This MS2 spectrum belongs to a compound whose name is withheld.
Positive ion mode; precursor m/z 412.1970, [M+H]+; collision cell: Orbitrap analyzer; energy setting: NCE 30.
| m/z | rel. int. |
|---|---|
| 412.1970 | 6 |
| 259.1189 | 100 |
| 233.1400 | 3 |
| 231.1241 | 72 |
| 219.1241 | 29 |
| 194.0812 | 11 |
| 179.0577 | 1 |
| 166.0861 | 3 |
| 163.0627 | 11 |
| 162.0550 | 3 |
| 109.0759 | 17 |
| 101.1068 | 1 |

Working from [M+H]+: M = 412.1970 - 1.0073 = 411.1897 Da.
Mass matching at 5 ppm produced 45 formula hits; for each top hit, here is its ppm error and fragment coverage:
C16H26ClN9O2 -0.2 ppm, 100%
C15H26N9O3P +0.2 ppm, 100%
C17H29F3N3O3P -0.3 ppm, 99%
C21H25N5O4 -2.3 ppm, 100%
Tied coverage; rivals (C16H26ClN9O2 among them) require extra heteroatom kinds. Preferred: C21H25N5O4, -2.3 ppm, RDBE 12.
Major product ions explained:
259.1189 C13H15N4O2+, loss of C8H11NO2
233.1400 C12H17N4O+, loss of C9H9NO3
231.1241 C12H15N4O+, loss of C9H11NO3
219.1241 C11H15N4O+, loss of C10H11NO3
194.0812 C10H12NO3+, loss of C11H14N4O
163.0627 C9H9NO2+, loss of C12H17N4O2
109.0759 C6H9N2+, loss of C15H17N3O4
Taken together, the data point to COc1ccc(NC(=O)Cn2c(-n3nc(C)cc3C)nc(C)c(C)c2=O)c(OC)c1 (C21H25N5O4).
